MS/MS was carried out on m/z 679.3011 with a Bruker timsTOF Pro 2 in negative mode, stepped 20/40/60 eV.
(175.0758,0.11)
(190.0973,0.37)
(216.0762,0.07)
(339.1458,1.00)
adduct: [2M-H]-
formula: C18H20N4O3
fragments: 339.1458 C18H19N4O3-; 216.0762 C11H10N3O2-; 190.0973 C10H12N3O-
smiles: COc1ccc(NC(=O)Cc2c(C)nc3c(c2C)c(=O)[nH]n3C)cc1
